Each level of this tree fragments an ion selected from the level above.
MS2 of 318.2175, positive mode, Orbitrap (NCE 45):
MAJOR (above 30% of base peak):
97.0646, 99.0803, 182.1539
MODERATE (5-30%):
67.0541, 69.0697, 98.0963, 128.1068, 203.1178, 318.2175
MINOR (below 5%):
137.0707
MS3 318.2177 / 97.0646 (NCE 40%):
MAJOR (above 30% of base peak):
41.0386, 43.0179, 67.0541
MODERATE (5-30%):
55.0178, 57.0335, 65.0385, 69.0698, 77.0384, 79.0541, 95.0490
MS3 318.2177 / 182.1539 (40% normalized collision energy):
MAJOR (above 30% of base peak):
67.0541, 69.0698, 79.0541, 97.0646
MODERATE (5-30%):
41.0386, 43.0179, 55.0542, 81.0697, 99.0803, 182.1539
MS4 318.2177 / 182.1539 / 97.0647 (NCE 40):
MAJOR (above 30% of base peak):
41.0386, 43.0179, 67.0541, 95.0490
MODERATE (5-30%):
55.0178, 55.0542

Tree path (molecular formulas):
C18H28N3O2+, minus C12H19N3O gives C6H9O+
C18H28N3O2+, minus C7H8N2O gives C11H20NO+, minus C5H11N gives C6H9O+
1. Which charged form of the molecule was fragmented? [M+H]+
2. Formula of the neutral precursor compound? C18H27N3O2
3. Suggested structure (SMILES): O=c1ccc(C2CC2)nn1C1CCN(CC2CCOCC2)CC1
